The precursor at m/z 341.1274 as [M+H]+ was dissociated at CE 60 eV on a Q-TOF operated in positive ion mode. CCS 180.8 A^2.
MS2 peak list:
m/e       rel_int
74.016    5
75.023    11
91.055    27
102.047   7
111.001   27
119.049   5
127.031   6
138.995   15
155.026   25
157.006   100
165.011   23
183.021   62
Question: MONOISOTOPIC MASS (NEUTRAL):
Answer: 340.1190
Question: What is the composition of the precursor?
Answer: C16H22ClN2O4+
Question: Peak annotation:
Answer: 183.021 C9H8ClO2+, 157.006 C7H6ClO2+, 91.055 C7H7+
Question: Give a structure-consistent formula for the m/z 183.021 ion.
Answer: C9H8ClO2+
Question: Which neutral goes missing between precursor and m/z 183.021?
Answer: C7H14N2O2
Question: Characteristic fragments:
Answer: 91.055 = benzyl/tropylium
Question: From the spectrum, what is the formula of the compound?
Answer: C16H21ClN2O4
Question: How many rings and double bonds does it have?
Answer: 7
Question: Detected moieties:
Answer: amide, methoxy, tertiary amine, benzene ring, pyrrolidine, aryl chloride
Question: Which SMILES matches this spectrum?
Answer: COCC1(C(N)=O)CCCN1Cc1cc(Cl)c2c(c1)OCCO2
